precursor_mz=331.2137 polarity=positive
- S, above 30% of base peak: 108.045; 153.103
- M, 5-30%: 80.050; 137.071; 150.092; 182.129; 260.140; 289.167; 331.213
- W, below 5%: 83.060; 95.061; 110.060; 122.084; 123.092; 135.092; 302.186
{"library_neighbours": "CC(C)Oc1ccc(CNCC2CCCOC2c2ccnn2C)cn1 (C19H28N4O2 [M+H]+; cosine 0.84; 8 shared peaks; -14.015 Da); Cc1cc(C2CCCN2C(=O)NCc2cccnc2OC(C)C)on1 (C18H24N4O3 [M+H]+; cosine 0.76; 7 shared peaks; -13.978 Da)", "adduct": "[M+H]+", "neutral_mass": "330.2056", "formula": "C18H26N4O2", "groups": "secondary amine; pyridine; pyrazole", "smiles": "O(c1ccc(CNCC2CCOC2c2ccnn2C)cn1)C(C)C", "instrument": "Bruker timsTOF Pro 2", "collision_energy": "20/40/60 eV combined", "ccs": "176.3"}
